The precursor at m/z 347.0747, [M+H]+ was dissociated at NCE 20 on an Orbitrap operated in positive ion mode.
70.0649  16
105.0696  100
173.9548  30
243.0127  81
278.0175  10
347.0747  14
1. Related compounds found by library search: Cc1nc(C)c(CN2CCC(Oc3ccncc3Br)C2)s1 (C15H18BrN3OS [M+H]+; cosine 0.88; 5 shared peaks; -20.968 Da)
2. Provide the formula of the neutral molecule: C17H19BrN2O
3. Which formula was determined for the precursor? C17H20BrN2O+
4. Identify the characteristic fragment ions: 70.0649 = pyrrolinium (proline/pyrrolidine immonium)
5. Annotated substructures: tertiary amine, benzene ring, pyridine, pyrrolidine, aryl bromide
6. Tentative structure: c1(C(C)N2CCC(Oc3ccncc3Br)C2)ccccc1
